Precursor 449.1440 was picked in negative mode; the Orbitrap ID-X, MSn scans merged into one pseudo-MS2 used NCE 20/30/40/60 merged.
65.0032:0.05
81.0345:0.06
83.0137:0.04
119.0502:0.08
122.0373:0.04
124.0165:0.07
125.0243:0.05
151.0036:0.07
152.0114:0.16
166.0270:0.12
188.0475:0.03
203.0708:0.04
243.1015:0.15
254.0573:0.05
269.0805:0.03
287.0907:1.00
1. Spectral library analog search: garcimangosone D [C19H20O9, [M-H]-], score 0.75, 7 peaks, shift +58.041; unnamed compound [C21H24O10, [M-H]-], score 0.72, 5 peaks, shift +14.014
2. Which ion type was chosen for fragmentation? [M-H]-
3. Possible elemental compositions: C14H30N2O12S (-1.5 ppm), C21H27ClF4N2S (-1.5 ppm), C22H26O10 (-2.9 ppm); 138 CHNOPSFCl formulas within 5 ppm
4. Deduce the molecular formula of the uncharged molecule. C22H26O10
5. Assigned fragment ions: 287.0907 C16H15O5-, 254.0573 C15H10O4-, 243.1015 C15H15O3-, 166.0270 C8H6O4-, 125.0243 C6H5O3-, 124.0165 C6H4O3-, 119.0502 C8H7O-, 81.0345 C5H5O-
6. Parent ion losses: C6H10O5 (an anhydrohexose) to 287.0907
7. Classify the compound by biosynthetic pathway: Shikimates and Phenylpropanoids > Flavonoids
8. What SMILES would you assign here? COc1cc(O)c(C(=O)CCc2ccc(O)cc2)c(OC2OC(CO)C(O)C(O)C2O)c1
9. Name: Asebotin
10. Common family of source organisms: Ericaceae
